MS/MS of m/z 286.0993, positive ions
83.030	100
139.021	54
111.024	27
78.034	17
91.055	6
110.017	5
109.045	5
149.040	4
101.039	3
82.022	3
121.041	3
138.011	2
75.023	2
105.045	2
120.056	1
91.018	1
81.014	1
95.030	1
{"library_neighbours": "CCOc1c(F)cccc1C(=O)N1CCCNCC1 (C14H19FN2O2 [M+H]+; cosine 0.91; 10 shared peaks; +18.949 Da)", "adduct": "[M+H]+", "neutral_mass": "285.0914", "formula": "C15H12FN3O2", "precursor_ion": "C15H13FN3O2+", "fragments": "111.024 C6H4FO+; 109.045 C7H6F+; 91.055 C7H7+; 83.030 C5H4F+", "rdbe": "11", "smiles": "CCOc1c(F)cccc1-c1nc(-c2ccccn2)no1", "instrument": "Bruker timsTOF Pro 2", "collision_energy": "60 eV"}
